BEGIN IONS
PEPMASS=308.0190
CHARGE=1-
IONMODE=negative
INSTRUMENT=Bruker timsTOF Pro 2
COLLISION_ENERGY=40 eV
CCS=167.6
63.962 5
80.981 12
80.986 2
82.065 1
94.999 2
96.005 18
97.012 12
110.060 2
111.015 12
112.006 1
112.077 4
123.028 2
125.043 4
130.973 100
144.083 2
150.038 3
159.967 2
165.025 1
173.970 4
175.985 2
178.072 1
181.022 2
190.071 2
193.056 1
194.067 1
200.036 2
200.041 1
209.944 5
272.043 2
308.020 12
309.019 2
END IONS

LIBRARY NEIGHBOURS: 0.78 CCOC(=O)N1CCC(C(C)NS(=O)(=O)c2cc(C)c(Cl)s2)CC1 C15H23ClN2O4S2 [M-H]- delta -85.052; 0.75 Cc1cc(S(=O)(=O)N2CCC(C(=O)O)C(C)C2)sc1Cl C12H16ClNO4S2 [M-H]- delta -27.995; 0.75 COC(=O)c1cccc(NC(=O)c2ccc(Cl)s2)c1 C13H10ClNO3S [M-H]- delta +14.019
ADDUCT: [M-H]-
CANDIDATE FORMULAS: C11H16ClNO3S2 (+0.9 ppm), C17H8FNO2S (+1.0 ppm), C16H7NO6 (-3.4 ppm), C8H9ClFN5O5 (-4.4 ppm), C8H15F3NO2PS2 (+9.3 ppm); 74 CHNOPSFCl formulas within 10 ppm
FORMULA: C11H16ClNO3S2
RDBE: 4
NAME: 5-chloro-4-methyl-N-(oxepan-4-yl)thiophene-2-sulfonamide
SMILES: c1(Cl)sc(S(=O)(=O)NC2CCCOCC2)cc1C
